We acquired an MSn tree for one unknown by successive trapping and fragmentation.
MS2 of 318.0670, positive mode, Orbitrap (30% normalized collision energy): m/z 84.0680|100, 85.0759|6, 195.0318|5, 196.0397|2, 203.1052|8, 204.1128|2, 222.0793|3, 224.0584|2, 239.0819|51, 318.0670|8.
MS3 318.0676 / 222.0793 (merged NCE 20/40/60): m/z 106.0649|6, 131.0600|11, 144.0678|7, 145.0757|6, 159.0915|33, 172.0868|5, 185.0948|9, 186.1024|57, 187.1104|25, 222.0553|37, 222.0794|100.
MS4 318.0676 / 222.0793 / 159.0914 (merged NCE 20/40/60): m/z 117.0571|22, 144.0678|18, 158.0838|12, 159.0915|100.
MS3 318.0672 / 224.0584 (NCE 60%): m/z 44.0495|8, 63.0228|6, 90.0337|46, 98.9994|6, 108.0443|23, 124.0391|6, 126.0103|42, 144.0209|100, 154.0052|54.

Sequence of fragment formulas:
C12H17ClN3O3S+, minus CH4O3S gives C11H13ClN3+, minus CH2ClN gives C10H11N2+
C12H17ClN3O3S+, minus C2H6O2S gives C10H11ClN3O+
1. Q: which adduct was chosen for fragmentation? [M+H]+
2. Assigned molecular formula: C12H16ClN3O3S
3. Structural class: Sulfanilides
4. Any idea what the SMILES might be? Cc1c(OCC2=NCCN2)ccc(Cl)c1NS(C)(=O)=O
5. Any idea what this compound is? Dabuzalgron
